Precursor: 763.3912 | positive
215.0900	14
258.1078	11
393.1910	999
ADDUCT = [2M+Na]+
NEUTRAL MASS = 370.2005
FORMULA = C20H26N4O3
PRECURSOR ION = C40H52N8NaO6+
SMILES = Cc1cc(N2CCC(NC(=O)COc3cccc(C(C)C)c3)C2=O)n(C)n1
NAME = N-[1-(1,3-dimethyl-1H-pyrazol-5-yl)-2-oxopyrrolidin-3-yl]-2-[3-(propan-2-yl)phenoxy]acetamide
INSTRUMENT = Bruker timsTOF Pro 2
COLLISION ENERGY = 60 eV
CCS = 276.7
